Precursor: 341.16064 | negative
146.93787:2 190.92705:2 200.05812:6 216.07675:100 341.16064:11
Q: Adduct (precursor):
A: [M-H]-
Q: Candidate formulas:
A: C13H22F4N4O2 (+0.1 ppm), C18H22N4O3 (-3.7 ppm), C14H18N10O (+4.1 ppm), C16H29F3S2 (+4.8 ppm); 27 CHNOPSFCl formulas within 5 ppm
Q: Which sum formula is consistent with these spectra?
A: C18H22N4O3
Q: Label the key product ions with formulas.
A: 216.07675 C11H10N3O2-; 200.05812 C11H8N2O2-
Q: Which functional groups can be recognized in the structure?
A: amide; urea; benzene ring
Q: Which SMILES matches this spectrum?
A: c1(C(=O)NNC(=O)NC2CCCCC2)c(-c2ccccc2)noc1C
Q: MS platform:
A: Orbitrap ID-X
Q: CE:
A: NCE 20%
